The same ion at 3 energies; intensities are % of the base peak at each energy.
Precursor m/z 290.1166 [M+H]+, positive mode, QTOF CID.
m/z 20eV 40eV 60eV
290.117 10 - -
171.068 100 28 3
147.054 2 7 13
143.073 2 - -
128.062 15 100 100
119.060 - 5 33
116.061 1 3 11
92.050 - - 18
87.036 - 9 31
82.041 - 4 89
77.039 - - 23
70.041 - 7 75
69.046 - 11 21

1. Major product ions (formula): 128.062 C5H7FN3+, 116.061 C4H7FN3+, 77.039 C6H5+, 70.041 C2H4N3+
2. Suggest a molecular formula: C12H12FN7O
3. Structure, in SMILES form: c1(Cn2nnn(-c3ccccc3)c2=O)ncnn1CCF
4. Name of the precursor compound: 1-{[1-(2-fluoroethyl)-1H-1,2,4-triazol-5-yl]methyl}-4-phenyl-4,5-dihydro-1H-1,2,3,4-tetrazol-5-one
